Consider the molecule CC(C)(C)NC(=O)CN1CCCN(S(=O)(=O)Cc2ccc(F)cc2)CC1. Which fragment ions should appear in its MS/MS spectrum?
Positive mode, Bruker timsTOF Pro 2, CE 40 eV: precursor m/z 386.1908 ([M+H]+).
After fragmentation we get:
|ProductMz|Height %|Ion|
|:---|:---|:---|
|266.1666|3||
|221.1456|16||
|164.0873|2||
|156.1141|2|C7H14N3O+|
|152.0881|2||
|113.1081|2|C6H13N2+|
|111.0927|6|C6H11N2+|
|109.0458|100|C7H6F+|
|83.0302|3||
CCS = 195.2
